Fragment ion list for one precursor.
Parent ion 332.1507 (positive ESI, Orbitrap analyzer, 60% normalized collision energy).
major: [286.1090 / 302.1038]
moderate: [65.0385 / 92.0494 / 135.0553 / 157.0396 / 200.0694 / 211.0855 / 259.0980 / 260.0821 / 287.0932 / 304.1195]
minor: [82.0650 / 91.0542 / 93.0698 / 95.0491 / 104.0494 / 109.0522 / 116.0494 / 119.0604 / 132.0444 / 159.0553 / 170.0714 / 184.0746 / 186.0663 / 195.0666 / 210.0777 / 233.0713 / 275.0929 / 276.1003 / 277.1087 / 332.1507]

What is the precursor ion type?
[M+H]+
Neutral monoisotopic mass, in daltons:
331.1433
What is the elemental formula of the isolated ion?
C19H18N5O+
Key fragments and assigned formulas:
304.1195 C17H14N5O+; 302.1038 C17H12N5O+; 287.0932 C17H11N4O+; 286.1090 C17H12N5+; 104.0494 C7H6N+; 92.0494 C6H6N+; 65.0385 C5H5+
Write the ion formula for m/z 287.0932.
C17H11N4O+
Characteristic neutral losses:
C2H4 (ethylene) to 304.1195; C2H6O (ethanol) to 286.1090
Give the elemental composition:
C19H17N5O
What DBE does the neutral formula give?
14
Functional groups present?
aniline nitrogen; benzene ring; pyrazole; pyrimidine
Putative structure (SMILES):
CCOc1ccccc1Nc1ncnc2c1cnn2-c1ccccc1
